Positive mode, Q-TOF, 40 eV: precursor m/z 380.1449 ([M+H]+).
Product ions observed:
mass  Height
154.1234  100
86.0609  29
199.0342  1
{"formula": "C18H22FN3O3S", "smiles": "COc1cc(F)cc2sc(NC(=O)C3COCCN3C3CCCC3)nc12"}
